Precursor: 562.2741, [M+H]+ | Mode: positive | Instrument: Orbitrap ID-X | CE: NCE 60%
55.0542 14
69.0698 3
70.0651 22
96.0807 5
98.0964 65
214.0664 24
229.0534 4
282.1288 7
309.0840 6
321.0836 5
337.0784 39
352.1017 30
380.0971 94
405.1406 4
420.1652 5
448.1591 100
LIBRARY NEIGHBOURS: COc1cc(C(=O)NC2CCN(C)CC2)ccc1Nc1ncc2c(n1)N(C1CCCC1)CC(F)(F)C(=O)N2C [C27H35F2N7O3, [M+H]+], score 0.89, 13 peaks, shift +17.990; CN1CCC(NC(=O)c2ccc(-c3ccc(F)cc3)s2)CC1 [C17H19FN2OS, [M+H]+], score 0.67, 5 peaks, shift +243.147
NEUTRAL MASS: 561.2675
FORMULA: C27H34F3N7O3
FRAGMENTS: 448.1591 C21H21F3N5O3+, 380.0971 C16H13F3N5O3+, 98.0964 C6H12N+
RDBE: 13
CLASS: Organoheterocyclic compounds / Pyrimidodiazepines
SMILES: COc1cc(C(=O)NC2CCN(C)CC2)c(F)cc1Nc1ncc2c(n1)N(C1CCCC1)CC(F)(F)C(=O)N2C
